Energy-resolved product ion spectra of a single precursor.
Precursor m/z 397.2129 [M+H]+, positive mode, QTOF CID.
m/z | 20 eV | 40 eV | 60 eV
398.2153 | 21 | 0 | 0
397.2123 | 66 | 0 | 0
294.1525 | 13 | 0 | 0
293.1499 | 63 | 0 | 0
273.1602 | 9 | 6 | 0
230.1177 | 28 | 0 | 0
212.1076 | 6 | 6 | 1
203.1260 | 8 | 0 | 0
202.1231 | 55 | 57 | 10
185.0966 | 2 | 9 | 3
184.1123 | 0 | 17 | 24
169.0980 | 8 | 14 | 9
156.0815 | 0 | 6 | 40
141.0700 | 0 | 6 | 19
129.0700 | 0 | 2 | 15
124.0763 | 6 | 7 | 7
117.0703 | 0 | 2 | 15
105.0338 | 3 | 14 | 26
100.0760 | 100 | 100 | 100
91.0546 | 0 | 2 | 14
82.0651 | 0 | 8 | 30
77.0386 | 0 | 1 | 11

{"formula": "C23H28N2O4", "smiles": "COc1ccc(OCCNC(=O)N2CCCC3OC(c4ccccc4)CC32)cc1", "name": "rac-(2R,3aR,7aR)-N-[2-(4-methoxyphenoxy)ethyl]-2-phenyl-octahydrofuro[3,2-b]pyridine-4-carboxamide"}
